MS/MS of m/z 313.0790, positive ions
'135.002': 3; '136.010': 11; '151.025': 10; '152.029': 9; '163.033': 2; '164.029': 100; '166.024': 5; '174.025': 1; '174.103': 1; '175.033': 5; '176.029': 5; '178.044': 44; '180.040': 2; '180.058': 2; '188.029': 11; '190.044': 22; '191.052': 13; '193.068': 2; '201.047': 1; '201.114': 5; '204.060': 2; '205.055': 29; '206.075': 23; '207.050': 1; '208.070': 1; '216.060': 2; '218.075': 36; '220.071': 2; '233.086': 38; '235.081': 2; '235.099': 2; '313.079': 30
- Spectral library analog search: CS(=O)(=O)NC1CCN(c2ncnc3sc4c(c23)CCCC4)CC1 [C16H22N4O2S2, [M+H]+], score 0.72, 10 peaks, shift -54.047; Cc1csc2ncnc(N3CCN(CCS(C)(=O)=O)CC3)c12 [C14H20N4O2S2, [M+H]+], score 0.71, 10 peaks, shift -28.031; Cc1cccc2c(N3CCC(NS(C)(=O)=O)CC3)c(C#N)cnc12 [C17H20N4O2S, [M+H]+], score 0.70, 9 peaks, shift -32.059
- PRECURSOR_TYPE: [M+H]+
- Which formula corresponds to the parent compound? C12H16N4O2S2
- Assign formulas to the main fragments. 233.086 C11H13N4S+; 218.075 C11H12N3S+; 205.055 C9H9N4S+; 178.044 C8H8N3S+; 164.029 C7H6N3S+
- Which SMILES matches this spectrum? CS(=O)(=O)NC1CCN(c2ncnc3sccc23)CC1
- MS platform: Bruker timsTOF Pro 2
- Collision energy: 40 eV
- Collision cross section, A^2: 167.3
